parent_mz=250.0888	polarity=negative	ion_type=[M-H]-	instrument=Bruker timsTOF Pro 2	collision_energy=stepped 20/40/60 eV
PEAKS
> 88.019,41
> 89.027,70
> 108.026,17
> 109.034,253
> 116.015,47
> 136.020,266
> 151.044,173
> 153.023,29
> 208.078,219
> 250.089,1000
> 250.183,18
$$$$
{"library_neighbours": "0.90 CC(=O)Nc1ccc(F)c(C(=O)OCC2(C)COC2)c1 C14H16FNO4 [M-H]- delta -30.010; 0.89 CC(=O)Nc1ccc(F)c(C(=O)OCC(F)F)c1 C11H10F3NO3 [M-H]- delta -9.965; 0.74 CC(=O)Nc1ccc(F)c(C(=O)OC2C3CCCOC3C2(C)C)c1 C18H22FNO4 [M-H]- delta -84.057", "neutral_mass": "251.0958", "formula": "C13H14FNO3", "fragments": "208.078 C11H11FNO2-, 136.020 C7H3FNO-, 109.034 C6H4FN-", "smiles": "CC(=O)Nc1ccc(F)c(C(=O)OCC2CC2)c1"}
